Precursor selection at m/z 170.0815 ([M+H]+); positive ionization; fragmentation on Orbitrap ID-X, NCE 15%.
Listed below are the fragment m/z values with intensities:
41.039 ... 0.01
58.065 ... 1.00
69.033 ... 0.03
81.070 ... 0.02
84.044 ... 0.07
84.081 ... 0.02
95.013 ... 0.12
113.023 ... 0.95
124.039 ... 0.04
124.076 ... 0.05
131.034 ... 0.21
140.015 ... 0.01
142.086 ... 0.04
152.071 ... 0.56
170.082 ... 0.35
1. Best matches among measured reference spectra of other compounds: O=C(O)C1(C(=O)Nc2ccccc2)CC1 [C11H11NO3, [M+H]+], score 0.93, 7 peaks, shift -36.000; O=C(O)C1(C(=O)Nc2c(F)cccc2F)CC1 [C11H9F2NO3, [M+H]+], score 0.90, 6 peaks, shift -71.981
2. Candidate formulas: C8H11NO3 (+2.0 ppm), C6H13F2NS (+3.2 ppm), C5H12FNO4 (-4.8 ppm)
3. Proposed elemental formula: C8H11NO3
4. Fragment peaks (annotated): 152.071 C8H10NO2+, 113.023 C5H5O3+, 58.065 C3H8N+
5. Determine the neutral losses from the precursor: H2O (water) to 152.071
6. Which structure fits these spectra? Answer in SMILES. O=C(O)C1(C(=O)NC2CC2)CC1
7. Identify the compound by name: 1-(cyclopropylcarbamoyl)cyclopropane-1-carboxylic acid
